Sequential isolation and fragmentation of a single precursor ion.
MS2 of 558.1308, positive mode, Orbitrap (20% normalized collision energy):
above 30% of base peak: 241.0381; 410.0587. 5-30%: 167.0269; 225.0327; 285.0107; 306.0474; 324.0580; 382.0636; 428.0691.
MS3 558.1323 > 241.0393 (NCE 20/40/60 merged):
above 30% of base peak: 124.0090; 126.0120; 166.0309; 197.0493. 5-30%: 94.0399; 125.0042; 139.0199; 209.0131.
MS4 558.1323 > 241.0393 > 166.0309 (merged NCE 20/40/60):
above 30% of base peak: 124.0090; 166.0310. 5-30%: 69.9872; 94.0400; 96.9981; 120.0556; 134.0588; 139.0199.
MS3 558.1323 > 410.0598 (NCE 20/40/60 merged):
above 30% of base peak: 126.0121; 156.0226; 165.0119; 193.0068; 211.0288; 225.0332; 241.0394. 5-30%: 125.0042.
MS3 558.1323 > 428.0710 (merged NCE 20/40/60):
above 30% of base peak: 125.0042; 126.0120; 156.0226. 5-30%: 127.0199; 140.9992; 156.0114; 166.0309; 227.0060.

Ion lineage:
C21H28N5O9S2+ -(C13H19NO6S)-> C8H9N4O3S+ -(C2H3O3)-> C6H6N4S+
C21H28N5O9S2+ -(C6H12O4)-> C15H16N5O5S2+
Adduct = [M+H]+
Formula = C21H27N5O9S2
Smiles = COCC1=C(C(=O)OC(C)OC(=O)OC(C)C)N2C(=O)C(NC(=O)C(=NOC)c3csc(N)n3)C2SC1
Name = cefpodoxime proxetil
